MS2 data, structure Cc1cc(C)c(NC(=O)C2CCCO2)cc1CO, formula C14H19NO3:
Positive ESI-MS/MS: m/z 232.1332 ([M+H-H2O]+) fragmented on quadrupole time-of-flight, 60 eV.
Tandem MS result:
m/z 77.040 : 44, 79.055 : 25, 91.055 : 100, 105.070 : 21, 115.055 : 54, 117.058 : 40, 118.066 : 44, 127.055 : 20, 128.062 : 21, 130.066 : 35, 143.073 : 21, 144.081 : 26.
